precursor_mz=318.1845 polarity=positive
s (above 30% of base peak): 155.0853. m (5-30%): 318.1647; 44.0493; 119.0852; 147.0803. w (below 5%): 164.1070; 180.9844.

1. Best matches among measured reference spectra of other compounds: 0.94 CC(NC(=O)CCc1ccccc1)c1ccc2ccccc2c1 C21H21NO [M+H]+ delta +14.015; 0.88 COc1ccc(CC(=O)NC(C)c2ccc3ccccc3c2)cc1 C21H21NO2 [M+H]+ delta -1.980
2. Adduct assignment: [M+H]+
3. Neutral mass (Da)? 317.1780
4. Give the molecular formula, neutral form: C22H23NO
5. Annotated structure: Cc1cccc(CCC(=O)NC(C)c2cccc3ccccc23)c1
6. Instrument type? Orbitrap ID-X
7. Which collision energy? NCE 30
